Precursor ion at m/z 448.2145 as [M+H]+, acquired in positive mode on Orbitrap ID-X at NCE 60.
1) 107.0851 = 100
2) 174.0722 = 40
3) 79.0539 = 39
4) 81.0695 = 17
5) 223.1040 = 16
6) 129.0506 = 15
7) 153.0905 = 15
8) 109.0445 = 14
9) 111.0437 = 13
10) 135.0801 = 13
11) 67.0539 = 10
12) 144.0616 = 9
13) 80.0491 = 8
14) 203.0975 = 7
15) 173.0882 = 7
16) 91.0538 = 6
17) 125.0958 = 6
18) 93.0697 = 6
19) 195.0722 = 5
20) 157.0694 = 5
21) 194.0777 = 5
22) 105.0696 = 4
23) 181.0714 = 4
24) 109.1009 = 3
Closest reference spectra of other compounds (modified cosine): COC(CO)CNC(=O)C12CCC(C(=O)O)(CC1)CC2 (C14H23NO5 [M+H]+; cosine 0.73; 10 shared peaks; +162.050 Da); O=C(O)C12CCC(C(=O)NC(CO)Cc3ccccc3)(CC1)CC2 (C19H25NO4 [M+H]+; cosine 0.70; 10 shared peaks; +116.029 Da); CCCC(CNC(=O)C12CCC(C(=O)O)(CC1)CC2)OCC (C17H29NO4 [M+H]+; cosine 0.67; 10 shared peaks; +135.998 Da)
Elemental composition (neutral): C22H27F2N5O3
Calculated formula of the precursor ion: C22H28F2N5O3+
Which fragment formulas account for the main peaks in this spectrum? 107.0851 C8H11+; 81.0695 C6H9+; 79.0539 C6H7+
Write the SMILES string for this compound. CC(F)(F)c1ccc(Cn2cc(CCNC(=O)C34CCC(C(=O)O)(CC3)CC4)nn2)nc1
